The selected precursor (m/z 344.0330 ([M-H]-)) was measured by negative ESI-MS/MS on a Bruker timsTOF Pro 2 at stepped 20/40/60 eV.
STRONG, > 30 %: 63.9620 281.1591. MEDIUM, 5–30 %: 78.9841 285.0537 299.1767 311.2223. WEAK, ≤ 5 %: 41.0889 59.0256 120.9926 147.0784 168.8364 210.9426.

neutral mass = 345.0402
precursor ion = C15H13ClF2NO2S-
fragments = 78.9841 CH3O2S-, 63.9620 O2S-
formula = C15H14ClF2NO2S
rdbe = 8
groups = sulfone; aniline nitrogen; benzene ring; aryl fluoride; aryl chloride
smiles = CS(=O)(=O)Cc1cc(F)ccc1NCc1cc(Cl)ccc1F
name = N-[(5-chloro-2-fluorophenyl)methyl]-4-fluoro-2-(methanesulfonylmethyl)aniline
